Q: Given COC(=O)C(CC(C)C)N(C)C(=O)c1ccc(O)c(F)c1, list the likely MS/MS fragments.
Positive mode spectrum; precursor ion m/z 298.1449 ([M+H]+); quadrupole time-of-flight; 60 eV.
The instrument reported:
139.019 [0.650] C7H4FO2+ | 111.024 [0.808] C6H4FO+ | 100.112 [0.102] C6H14N+ | 83.030 [1.000] C5H4F+
